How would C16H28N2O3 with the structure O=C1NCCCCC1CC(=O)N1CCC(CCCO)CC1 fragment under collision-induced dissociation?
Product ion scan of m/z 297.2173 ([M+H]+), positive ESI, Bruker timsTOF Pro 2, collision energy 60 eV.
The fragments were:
[69.0700,3] "C5H9+"
[70.0656,5] "C4H8N+"
[79.0545,8] "C6H7+"
[81.0700,27] "C6H9+"
[82.0653,12] "C5H8N+"
[83.0857,20] "C6H11+"
[84.0806,19] "C5H10N+"
[96.0809,10] "C6H10N+"
[98.0968,42] "C6H12N+"
[126.0916,100] "C7H12NO+"
[144.1392,19] "C8H18NO+"
[154.0870,49] "C8H12NO2+"
Collision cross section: 175.5
